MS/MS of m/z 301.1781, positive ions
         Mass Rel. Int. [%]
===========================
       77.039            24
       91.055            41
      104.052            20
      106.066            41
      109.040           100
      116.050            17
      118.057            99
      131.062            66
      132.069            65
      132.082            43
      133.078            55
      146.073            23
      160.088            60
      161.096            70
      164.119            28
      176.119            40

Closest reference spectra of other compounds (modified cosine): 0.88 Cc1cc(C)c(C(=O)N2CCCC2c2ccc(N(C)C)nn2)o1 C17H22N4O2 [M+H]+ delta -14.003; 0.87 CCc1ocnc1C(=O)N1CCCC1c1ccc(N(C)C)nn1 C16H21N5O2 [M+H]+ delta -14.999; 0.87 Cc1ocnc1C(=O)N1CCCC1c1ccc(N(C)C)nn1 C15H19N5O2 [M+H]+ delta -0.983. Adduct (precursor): [M+H]+. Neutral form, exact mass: 300.1699. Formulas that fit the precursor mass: C12H21FN6O2 (-0.6 ppm), C7H22ClFN10 (+2.3 ppm), C13H25N4O2P (-2.3 ppm), C15H20N6O (+3.2 ppm), C12H26F2N2O2S (+8.4 ppm); 22 CHNOPSFCl formulas within 10 ppm. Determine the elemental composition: C15H20N6O. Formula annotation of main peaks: 176.119 C10H14N3+, 164.119 C9H14N3+, 160.088 C9H10N3+, 146.073 C8H8N3+, 133.078 C8H9N2+, 132.069 C8H8N2+, 131.062 C8H7N2+, 109.040 C5H5N2O+. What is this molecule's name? N,N-dimethyl-6-[1-(5-methyl-1H-pyrazole-4-carbonyl)pyrrolidin-2-yl]pyridazin-3-amine. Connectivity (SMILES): Cc1[nH]ncc1C(=O)N1CCCC1c1ccc(N(C)C)nn1. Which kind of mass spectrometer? Bruker timsTOF Pro 2. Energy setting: 60 eV.
